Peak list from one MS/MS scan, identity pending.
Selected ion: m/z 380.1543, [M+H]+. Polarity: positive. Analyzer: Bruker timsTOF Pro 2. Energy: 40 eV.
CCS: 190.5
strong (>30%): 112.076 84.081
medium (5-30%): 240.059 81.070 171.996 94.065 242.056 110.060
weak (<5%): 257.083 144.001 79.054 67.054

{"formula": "C19H23ClFN3O2", "smiles": "O=C(Nc1ccc(F)c(Cl)c1)C1CCN(C(=O)NC2CC3CC3C2)CC1"}
